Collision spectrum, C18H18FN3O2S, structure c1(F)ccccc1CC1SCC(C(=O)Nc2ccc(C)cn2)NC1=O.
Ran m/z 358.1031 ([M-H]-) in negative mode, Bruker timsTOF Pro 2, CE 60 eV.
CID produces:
95.031 46 C6H4F-
107.062 100 C6H7N2-
115.010 9 C4H5NOS-
117.033 5
121.049 7
133.011 11 C8H5S-
135.029 14
138.034 11
141.996 5 C5H4NO2S-
144.047 23
184.045 10
187.024 22
